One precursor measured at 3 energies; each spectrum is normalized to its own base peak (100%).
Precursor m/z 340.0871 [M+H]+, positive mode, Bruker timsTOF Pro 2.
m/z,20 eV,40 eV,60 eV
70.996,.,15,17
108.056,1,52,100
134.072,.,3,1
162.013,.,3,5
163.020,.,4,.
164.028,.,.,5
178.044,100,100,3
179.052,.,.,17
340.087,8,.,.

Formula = C16H13N5O2S
Smiles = Cn1cc(-c2nc(COc3ccc(-c4nnco4)cc3)cs2)cn1
